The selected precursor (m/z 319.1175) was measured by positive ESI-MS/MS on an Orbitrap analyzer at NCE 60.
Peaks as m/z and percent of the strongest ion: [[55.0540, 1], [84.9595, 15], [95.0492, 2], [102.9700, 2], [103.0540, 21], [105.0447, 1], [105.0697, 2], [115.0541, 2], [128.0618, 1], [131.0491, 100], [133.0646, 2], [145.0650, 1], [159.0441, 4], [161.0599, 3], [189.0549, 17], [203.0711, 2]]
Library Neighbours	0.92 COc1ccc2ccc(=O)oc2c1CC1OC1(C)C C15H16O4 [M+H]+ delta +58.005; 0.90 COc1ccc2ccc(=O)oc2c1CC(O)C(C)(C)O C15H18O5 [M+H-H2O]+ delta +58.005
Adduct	[M+H]+
Formula	C17H18O6
Fragments	189.0549 C11H9O3+, 131.0491 C9H7O+, 103.0540 C8H7+
Rdbe	9
Np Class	Shikimates and Phenylpropanoids; Coumarins
Groups	ester; ketone; methoxy; benzene ring
Smiles	CC(C)C(=O)C(OC(C)=O)c1c(OC)ccc2ccc(=O)oc12
Name	Hainanmurpanin
Main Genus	Murraya
